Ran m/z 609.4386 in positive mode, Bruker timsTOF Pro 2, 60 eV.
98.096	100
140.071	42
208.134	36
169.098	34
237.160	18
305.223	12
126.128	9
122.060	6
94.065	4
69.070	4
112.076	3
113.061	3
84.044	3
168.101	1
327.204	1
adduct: [2M+H]+
formula: C18H28N2O2
smiles: C=CCN(C(=O)C1CC(=O)N(C2CCCC2)C1)C1CCCC1
name: N,1-dicyclopentyl-5-oxo-N-(prop-2-en-1-yl)pyrrolidine-3-carboxamide
